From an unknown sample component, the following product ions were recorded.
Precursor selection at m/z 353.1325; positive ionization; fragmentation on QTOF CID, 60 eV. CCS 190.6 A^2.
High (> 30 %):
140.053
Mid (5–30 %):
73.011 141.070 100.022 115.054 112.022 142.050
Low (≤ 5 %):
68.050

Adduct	[M+H]+
Formula	C20H20N2O2S
Smiles	Cc1csc(C(C)(C)NC(=O)c2cccc(Oc3ccccc3)c2)n1
